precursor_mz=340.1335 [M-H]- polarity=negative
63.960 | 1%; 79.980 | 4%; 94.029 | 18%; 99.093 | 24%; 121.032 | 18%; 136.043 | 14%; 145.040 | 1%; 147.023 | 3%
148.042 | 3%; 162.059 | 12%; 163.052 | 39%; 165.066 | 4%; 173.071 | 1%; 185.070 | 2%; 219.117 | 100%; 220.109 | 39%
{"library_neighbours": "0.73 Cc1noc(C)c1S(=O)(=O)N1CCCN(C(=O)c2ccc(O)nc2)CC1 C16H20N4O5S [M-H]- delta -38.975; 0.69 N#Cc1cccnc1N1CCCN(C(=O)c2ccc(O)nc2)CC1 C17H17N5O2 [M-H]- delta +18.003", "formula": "C15H23N3O4S", "fragments": "220.109 C11H14N3O2-; 219.117 C9H19N2O2S-; 163.052 C8H7N2O2-; 99.093 C5H11N2-; 94.029 C5H4NO-", "groups": "amide; sulfonamide; pyridine", "smiles": "N1(S(=O)(=O)CCCC)CCCN(C(=O)c2cccnc2O)CC1", "instrument": "Bruker timsTOF Pro 2", "collision_energy": "40 eV", "ccs": "176.1"}
